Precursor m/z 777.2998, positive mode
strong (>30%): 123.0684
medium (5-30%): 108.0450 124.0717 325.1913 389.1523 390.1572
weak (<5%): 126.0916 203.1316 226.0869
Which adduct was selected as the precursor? [2M+H]+. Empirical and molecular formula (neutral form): C20H24N2O4S. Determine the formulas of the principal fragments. 108.0450 C6H6NO+. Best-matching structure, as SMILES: COc1ccccc1NS(=O)(=O)c1ccc(C(=O)N2CCCCCC2)cc1. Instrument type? Bruker timsTOF Pro 2. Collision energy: 60 eV. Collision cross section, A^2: 270.3.
